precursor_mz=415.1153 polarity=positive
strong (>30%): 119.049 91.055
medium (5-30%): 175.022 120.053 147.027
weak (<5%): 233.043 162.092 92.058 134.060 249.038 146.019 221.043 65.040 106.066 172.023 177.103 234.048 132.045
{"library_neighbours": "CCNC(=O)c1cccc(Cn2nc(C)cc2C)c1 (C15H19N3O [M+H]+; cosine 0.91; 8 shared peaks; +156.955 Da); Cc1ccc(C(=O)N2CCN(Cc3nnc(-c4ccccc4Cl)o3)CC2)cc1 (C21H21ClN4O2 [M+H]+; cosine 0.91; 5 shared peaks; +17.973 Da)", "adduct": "[M+H]+", "formula": "C21H22N2O3S2", "diagnostic_ions": "91.055 = benzyl/tropylium", "smiles": "CCNC(=O)c1cccc(CNC(=O)c2sc3ccccc3c2CS(C)=O)c1", "name": "N-{[3-(ethylcarbamoyl)phenyl]methyl}-3-(methanesulfinylmethyl)-1-benzothiophene-2-carboxamide", "instrument": "Bruker timsTOF Pro 2", "collision_energy": "60 eV", "ccs": "195.3"}
